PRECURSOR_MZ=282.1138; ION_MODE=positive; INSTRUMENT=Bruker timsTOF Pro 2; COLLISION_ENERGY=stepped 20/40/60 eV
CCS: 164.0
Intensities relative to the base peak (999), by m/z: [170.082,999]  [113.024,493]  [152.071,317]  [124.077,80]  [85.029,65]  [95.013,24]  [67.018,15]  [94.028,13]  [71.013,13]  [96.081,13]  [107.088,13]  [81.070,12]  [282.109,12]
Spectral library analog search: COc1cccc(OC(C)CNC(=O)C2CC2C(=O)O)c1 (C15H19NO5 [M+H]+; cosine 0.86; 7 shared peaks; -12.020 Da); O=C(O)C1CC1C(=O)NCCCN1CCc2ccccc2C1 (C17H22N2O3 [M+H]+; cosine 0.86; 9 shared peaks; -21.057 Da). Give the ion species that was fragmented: [M+H]+. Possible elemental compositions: C14H16FNO4 (+0.7 ppm), C10H21ClN3O2P (+1.9 ppm), C9H20ClN5OS (-4.2 ppm); 26 CHNOPSFCl formulas within 10 ppm. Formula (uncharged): C14H16FNO4. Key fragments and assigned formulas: 152.071 C8H10NO2+, 85.029 C4H5O2+. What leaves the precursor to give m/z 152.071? C6H7FO2. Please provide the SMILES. CC(CNC(=O)C1CC1C(=O)O)Oc1ccccc1F. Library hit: 2-{[2-(2-fluorophenoxy)propyl]carbamoyl}cyclopropane-1-carboxylic acid.
